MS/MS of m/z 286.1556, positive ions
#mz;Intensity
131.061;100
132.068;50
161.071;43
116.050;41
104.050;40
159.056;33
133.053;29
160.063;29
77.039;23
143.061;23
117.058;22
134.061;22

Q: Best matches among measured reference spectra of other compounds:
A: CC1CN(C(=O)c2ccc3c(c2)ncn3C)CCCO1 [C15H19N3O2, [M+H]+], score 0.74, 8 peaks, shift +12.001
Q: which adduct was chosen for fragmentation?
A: [M+H]+
Q: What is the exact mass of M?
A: 285.1477
Q: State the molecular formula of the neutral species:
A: C16H19N3O2
Q: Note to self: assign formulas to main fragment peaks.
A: 161.071 C9H9N2O+; 131.061 C8H7N2+; 116.050 C8H6N+
Q: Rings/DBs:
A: 9
Q: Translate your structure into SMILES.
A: C1CC(CNC(=O)COc2ccc(-n3cccn3)cc2)C1
Q: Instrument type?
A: Bruker timsTOF Pro 2
Q: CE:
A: 60 eV
Q: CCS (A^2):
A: 177.9
